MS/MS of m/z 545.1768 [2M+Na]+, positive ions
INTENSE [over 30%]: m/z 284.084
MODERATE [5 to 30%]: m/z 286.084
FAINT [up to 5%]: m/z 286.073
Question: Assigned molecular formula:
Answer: C13H15N3OS
Question: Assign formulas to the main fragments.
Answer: 284.084 C13H15N3NaOS+
Question: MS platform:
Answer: Bruker timsTOF Pro 2
Question: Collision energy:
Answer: 20 eV
Question: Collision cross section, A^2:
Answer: 242.9
